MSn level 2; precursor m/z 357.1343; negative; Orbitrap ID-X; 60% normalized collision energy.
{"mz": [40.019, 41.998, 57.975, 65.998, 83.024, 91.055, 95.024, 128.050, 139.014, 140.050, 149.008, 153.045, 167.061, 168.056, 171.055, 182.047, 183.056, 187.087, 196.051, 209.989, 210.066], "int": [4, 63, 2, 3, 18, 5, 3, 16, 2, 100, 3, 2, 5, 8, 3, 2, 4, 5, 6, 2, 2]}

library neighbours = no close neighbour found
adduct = [M-H]-
formula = C21H18N4O2
fragments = 128.050 C9H6N-, 83.024 C3H3N2O-, 41.998 CNO-
diagnostic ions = 41.998 = cyanate
smiles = c12ccc(-c3nnc(CC(=O)NCCc4ccccc4)o3)cc1cccn2
